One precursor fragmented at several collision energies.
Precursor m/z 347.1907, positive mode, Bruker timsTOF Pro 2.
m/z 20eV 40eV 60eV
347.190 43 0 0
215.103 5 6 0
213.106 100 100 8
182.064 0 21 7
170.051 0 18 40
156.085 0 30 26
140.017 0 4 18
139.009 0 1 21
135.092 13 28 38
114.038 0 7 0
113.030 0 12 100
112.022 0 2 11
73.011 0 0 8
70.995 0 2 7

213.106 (C10H17N2OS+) is most intense at low collision energy but is overtaken by 113.030 (C5H7NS+) at high collision energy.
Identify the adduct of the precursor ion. [M+H]+
Can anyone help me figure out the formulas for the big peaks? 213.106 C10H17N2OS+; 182.064 C9H12NOS+; 170.051 C7H10N2OS+; 156.085 C8H14NS+; 140.017 C6H6NOS+; 135.092 C8H11N2+; 113.030 C5H7NS+; 112.022 C5H6NS+
Formula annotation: C18H26N4OS
Candidate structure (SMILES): C(=O)(c1sc(CC(C)C)nc1C)N(C)C1CCCc2c1cnn2C
Compound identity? N,4-dimethyl-N-(1-methyl-4,5,6,7-tetrahydro-1H-indazol-4-yl)-2-(2-methylpropyl)-1,3-thiazole-5-carboxamide
